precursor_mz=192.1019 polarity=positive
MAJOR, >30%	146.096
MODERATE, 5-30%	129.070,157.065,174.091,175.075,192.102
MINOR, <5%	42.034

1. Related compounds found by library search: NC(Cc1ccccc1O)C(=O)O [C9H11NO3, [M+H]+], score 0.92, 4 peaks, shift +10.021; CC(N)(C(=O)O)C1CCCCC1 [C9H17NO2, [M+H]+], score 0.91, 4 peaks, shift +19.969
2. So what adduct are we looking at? [M+H]+
3. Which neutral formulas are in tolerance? C11H13NO2 (0.0 ppm), C6H14ClN5 (+4.5 ppm)
4. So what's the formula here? C11H13NO2
5. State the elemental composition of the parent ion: C11H14NO2+
6. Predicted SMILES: NC1(C(=O)O)CC(c2ccccc2)C1
7. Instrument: Orbitrap ID-X
8. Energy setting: NCE 15
